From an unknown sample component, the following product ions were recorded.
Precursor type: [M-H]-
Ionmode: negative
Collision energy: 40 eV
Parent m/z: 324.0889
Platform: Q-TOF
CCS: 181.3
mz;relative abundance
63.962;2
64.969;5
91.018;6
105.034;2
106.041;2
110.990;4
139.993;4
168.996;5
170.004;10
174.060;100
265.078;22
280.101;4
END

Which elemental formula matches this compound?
C15H19NO5S
functional_groups:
carboxylic acid, methoxy, sulfonamide, benzene ring, piperidine
Assigned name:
4-[(4-ethenylpiperidin-1-yl)sulfonyl]-3-methoxybenzoic acid
Identify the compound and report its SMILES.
C=CC1CCN(S(=O)(=O)c2ccc(C(=O)O)cc2OC)CC1
